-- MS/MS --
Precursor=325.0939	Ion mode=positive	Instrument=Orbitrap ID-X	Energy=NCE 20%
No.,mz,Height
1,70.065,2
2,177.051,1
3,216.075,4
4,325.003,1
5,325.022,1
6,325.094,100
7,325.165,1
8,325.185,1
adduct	[M+H]+
formula	C11H15F3N4O2S
smiles	CN(C1CCN(c2cc(C(F)(F)F)ncn2)C1)S(C)(=O)=O
